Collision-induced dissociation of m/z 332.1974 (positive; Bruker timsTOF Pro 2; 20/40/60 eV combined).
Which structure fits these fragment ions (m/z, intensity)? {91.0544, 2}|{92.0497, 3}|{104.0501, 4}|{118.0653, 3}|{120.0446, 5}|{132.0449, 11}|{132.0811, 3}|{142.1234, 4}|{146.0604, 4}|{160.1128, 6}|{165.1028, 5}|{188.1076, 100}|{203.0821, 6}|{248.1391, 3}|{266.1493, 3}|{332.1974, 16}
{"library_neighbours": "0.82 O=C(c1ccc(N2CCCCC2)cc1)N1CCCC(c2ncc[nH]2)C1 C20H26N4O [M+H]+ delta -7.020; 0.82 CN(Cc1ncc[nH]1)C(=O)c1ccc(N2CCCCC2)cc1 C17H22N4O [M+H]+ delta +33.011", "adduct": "[M+H]+", "formula": "C18H25N3O3", "fragments": "188.1076 C12H14NO+, 160.1128 C11H14N+, 132.0449 C8H6NO+", "rdbe": "8", "smiles": "N1(C(=O)c2ccc(N3CCCCC3)cc2)CC(OC)CC1C(N)=O", "name": "(2S,4S)-4-methoxy-1-[4-(piperidin-1-yl)benzoyl]pyrrolidine-2-carboxamide"}
